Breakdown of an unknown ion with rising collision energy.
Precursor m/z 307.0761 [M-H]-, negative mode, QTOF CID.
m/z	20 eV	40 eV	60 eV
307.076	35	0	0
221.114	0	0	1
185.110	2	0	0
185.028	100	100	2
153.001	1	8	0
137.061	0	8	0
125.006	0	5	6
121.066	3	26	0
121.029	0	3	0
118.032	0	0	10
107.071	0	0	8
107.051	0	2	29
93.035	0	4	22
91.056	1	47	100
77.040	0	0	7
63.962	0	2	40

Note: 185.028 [C8H9O3S-] is the top peak at low CE, replaced by 91.056 [C7H7-] once the energy is high.
Annotate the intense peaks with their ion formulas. 185.028 C8H9O3S-, 121.066 C8H9O-, 107.051 C7H7O-, 93.035 C6H5O-, 91.056 C7H7-, 63.962 O2S-
Chemical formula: C14H16N2O4S
2D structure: COCc1ccccc1S(=O)(=O)Nc1nocc1C1CC1
Identified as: N-(4-cyclopropyl-1,2-oxazol-3-yl)-2-(methoxymethyl)benzene-1-sulfonamide
